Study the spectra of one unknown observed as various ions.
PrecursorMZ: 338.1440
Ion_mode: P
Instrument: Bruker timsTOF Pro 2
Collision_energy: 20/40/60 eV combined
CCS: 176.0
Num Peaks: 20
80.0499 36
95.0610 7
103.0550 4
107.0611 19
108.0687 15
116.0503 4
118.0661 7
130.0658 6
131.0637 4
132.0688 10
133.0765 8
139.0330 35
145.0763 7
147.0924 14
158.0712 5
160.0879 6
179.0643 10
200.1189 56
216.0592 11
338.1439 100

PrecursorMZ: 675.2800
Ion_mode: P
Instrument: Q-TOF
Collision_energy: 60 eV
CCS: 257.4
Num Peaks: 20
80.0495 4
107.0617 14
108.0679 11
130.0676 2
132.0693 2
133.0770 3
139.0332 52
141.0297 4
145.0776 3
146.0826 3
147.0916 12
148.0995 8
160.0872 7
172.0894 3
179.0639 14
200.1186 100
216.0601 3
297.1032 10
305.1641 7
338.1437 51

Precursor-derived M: 337.1367 from 338.1440 as [M+H]+; 337.1364 from 675.2800 as [2M+H]+.
1. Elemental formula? C18H19N5S
2. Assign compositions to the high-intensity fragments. from the [2M+H]+ precursor, 338.1437 C18H20N5S+, 200.1186 C12H14N3+, 139.0332 C6H7N2S+, 108.0679 C6H8N2+, 107.0617 C6H7N2+
3. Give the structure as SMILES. C=CCn1c(SCc2ccnc(N)c2)nnc1-c1ccccc1C
